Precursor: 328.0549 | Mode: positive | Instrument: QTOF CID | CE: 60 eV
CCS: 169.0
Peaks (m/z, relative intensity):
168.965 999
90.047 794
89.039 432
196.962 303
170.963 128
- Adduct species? [M+H]+
- Write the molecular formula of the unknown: C14H18BrNO3
- What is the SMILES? c1(C(=O)N2CC(CO)OCC2C)cc(C)cc(Br)c1
